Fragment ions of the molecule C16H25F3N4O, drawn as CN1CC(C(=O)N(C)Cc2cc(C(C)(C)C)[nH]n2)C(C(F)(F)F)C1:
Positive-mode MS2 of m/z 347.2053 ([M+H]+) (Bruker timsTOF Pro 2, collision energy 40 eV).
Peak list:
BIG PEAKS	137.108	152.068
MID-SIZE PEAKS	122.084	180.064	211.106
SMALL PEAKS	137.021	168.150	193.095	286.153
Collision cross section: 182.3
